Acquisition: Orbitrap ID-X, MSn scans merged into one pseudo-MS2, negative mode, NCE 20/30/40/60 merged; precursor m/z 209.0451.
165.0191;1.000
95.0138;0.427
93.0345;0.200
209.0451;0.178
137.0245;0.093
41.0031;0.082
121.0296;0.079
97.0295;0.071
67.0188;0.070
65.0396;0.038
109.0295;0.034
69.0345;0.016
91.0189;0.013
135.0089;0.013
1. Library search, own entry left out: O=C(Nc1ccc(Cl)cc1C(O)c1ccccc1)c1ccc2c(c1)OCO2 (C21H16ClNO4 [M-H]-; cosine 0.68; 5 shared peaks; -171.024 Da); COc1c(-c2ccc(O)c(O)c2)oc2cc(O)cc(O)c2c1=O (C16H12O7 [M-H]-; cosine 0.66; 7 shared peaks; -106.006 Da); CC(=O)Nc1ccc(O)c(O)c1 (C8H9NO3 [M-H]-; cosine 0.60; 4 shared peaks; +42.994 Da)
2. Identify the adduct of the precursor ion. [M-H]-
3. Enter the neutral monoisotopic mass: 210.0528
4. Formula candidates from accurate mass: C8H12F2O2S (-1.1 ppm), C5H11ClN4O3 (+1.9 ppm), C10H10O5 (-2.1 ppm), C6H6F4N4 (-2.3 ppm), C11H11FOS (+4.3 ppm)
5. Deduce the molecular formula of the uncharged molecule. C10H10O5
6. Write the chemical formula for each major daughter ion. 165.0191 C8H5O4-, 137.0245 C7H5O3-, 93.0345 C6H5O-
7. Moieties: lactone, phenol, alcohol, benzene ring
8. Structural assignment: CC1OC(=O)c2c(O)cc(O)cc2C1O
9. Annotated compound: 3,4-Dihydro-3-methyl-4,6,8-trihydroxy-1H-2-benzopyran-1-one
